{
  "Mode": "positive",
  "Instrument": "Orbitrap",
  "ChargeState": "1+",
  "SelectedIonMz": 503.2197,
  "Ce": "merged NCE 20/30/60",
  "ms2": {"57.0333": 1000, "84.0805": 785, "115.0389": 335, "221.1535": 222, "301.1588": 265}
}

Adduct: [M+H-H2O]+
Formula: C28H37ClO7
Fragments: 115.0389 C5H7O3+, 57.0333 C3H5O+
Name: Beclomethasone dipropionate
Smiles: CCC(=O)OCC(=O)C1(OC(=O)CC)C(C)CC2C3CCC4=CC(=O)C=CC4(C)C3(Cl)C(O)CC21C
